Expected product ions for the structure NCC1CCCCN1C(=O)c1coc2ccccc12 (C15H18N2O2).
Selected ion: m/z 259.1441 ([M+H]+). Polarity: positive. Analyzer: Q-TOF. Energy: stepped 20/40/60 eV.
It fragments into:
79.0548 2 C6H7+
81.0708 4 C6H9+
89.0392 27 C7H5+
98.0972 14 C6H12N+
117.0341 5 C8H5O+
145.0294 100 C9H5O2+
242.1186 74 C15H16NO2+
259.1445 69 C15H19N2O2+
